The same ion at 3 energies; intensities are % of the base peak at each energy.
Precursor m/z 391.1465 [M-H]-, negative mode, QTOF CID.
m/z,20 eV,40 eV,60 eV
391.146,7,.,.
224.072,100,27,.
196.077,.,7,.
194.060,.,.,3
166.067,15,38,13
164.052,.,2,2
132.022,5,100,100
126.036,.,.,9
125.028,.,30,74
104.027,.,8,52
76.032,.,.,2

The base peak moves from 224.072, C14H10NO2-, at the lowest energy to 132.022, C8H4O2-, at the highest.
- Key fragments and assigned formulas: 224.072 C14H10NO2-; 166.067 C9H9FNO-; 132.022 C8H4O2-; 125.028 C6H4FNO-
- Formula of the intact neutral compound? C23H21FN2O3
- Deduced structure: N1(C(=O)Cc2cccc(OCc3cccnc3)c2)CC(C)Oc2cc(F)ccc21
- Can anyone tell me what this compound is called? 1-(7-fluoro-2-methyl-3,4-dihydro-2H-1,4-benzoxazin-4-yl)-2-{3-[(pyridin-3-yl)methoxy]phenyl}ethan-1-one
